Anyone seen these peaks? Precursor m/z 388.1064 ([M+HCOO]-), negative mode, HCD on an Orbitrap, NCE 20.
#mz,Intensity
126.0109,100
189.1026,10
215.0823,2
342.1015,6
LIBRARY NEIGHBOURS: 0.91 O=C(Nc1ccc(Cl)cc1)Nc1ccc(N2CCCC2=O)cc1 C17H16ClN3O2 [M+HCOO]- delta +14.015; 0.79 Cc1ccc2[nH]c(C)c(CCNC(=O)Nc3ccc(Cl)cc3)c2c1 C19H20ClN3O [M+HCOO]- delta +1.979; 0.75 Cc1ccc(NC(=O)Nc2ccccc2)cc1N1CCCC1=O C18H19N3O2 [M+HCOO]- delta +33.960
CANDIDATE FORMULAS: C17H18N3O3P (-1.1 ppm), C18H18ClN3O2 (-1.6 ppm), C16H22FNO2S2 (+1.7 ppm), C13H18ClF4N3O (+2.2 ppm); 33 CHNOPSFCl formulas within 5 ppm
FORMULA: C18H18ClN3O2
RDBE: 11
SMILES: O=C(Nc1cccc(N2CCCCC2=O)c1)Nc1ccccc1Cl
